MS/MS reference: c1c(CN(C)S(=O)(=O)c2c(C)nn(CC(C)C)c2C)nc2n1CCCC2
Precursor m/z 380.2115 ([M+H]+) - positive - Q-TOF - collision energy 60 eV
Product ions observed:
94.0526 (5)
107.0610 (5)
108.0811 (4)
118.0657 (4)
120.0684 (6)
135.0922 (100)
